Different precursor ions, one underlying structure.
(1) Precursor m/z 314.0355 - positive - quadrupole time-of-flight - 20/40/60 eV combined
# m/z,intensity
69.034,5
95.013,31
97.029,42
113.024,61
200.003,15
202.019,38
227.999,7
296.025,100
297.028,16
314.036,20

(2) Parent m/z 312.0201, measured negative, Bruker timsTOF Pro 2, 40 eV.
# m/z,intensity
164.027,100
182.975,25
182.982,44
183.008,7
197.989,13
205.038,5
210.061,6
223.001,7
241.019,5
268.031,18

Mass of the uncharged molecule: 313.0282 from 314.0355 as [M+H]+; 313.0274 from 312.0201 as [M-H]-.
1. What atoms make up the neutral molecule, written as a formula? C14H13Cl2NO3
2. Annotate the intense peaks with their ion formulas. from the [M-H]- precursor, 268.031 C13H12Cl2NO-; 197.989 C9H6Cl2N-; 164.027 C9H7ClN-
3. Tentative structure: O=C(O)C1(C(=O)N2CCc3cc(Cl)cc(Cl)c3C2)CC1
